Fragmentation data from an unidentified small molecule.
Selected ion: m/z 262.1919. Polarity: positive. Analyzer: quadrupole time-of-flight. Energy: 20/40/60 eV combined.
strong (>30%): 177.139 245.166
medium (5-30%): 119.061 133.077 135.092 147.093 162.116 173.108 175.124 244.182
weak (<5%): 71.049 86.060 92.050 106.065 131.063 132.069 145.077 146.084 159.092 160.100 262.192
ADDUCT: [M+H]+
FORMULA: C15H23N3O
SMILES: CC1CN(C)c2ccccc2N(C(=O)CCCN)C1
